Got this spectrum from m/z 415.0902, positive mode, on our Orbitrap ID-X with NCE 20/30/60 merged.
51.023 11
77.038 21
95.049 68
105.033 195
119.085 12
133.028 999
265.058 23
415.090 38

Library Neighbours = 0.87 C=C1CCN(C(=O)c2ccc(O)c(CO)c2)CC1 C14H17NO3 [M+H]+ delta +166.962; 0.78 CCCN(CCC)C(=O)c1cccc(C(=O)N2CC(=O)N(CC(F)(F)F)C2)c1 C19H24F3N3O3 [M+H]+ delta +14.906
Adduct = [M+H]+
Formula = C21H13F3N2O4
Fragments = 133.028 C8H5O2+; 105.033 C7H5O+; 95.049 C6H7O+
Diagnostic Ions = 105.033 = benzoyl, 77.038 = phenyl
Class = Benzofuranones
Smiles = c1ccc(C(=O)OC2OC(=O)c3ccccc32)c(Nc2cccc(C(F)(F)F)c2)n1
Name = Talniflumate
